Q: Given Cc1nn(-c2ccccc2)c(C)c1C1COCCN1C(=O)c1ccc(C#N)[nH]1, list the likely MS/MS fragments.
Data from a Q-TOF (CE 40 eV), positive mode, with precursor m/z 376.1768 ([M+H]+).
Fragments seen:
<pre>
86.061 2%
118.066 3%
173.108 15%
215.119 20%
258.162 100%
</pre>
